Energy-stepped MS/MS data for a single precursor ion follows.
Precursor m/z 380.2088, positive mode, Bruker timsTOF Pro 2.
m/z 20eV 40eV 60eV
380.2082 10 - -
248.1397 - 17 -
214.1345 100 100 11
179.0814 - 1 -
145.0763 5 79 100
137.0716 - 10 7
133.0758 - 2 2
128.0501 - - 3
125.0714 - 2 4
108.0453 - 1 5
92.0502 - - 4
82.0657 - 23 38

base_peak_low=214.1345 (C13H16N3+); base_peak_high=145.0763 (C9H9N2+)
Question: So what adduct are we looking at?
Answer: [M+H]+
Question: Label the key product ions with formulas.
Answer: 248.1397 C13H18N3O2+, 214.1345 C13H16N3+, 145.0763 C9H9N2+, 82.0657 C5H8N+
Question: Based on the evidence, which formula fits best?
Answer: C21H25N5O2
Question: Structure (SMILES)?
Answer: n1(C)c(CN2CCC(Oc3ccnc(CNC(C)=O)c3)C2)nc2ccccc21
